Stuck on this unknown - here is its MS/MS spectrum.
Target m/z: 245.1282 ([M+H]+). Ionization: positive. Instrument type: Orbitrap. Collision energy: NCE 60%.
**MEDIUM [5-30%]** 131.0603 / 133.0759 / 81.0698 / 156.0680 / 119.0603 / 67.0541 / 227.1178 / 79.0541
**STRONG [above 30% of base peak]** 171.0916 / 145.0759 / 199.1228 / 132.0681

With [M+H]+ as the ion type, we get M = 245.1282 - 1.0073 = 244.1209.
7 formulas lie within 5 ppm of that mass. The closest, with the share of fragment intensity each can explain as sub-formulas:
C14H16N2O2 -1.0 ppm, 100%
C9H17ClN6 +2.5 ppm, 8%
C7H16N8S -3.9 ppm, 11%
The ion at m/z 171.0916 discriminates the candidates: C14H16N2O2 gives C11H11N2+, while C7H16N8S offers no subformula.
With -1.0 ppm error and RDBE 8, C14H16N2O2 fits the fragments better than the alternatives.
Annotated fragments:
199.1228 C13H15N2+, loss of formic acid (or H2O + CO) (CH2O2)
171.0916 C11H11N2+, loss of C3H6O2
145.0759 C9H9N2+, loss of C5H8O2
133.0759 C8H9N2+, loss of C6H8O2
132.0681 C8H8N2+, loss of C6H9O2
131.0603 C8H7N2+, loss of C6H10O2
81.0698 C6H9+, loss of C8H8N2O2
Substructures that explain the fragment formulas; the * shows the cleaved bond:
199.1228 *C1CCCCC1c1nc2ccccc2[nH]1
171.0916 *CCCC(*)c1nc2ccccc2[nH]1
145.0759 *CC(*)c1nc2ccccc2[nH]1
133.0759 *C(*)c1nc2ccccc2[nH]1
Verdict: O=C(O)C1CCCCC1c1nc2ccccc2[nH]1 (formula C14H16N2O2).
